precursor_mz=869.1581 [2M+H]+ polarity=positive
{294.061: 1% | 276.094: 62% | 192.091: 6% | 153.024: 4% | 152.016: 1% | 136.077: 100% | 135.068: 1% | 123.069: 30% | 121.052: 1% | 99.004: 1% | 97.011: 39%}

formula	C20H19FN2O4S2
fragments	97.011 C5H5S+
groups	amide, methoxy, aniline nitrogen, sulfonamide, benzene ring, thiophene, aryl fluoride
smiles	COc1ccccc1N(CC(=O)NCc1cccs1)S(=O)(=O)c1ccc(F)cc1
instrument	Bruker timsTOF Pro 2
collision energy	60 eV
ccs	278.3
